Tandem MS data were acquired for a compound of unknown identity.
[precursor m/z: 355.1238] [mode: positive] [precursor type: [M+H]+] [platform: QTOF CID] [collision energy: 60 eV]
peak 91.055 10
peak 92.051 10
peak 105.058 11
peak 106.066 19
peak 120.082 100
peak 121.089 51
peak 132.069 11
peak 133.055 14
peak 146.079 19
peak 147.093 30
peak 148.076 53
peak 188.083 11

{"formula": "C18H18N4O2S", "smiles": "CCc1ccc(C(=O)Nc2nc(-c3ccc(OC)cc3)ns2)c(C)n1"}
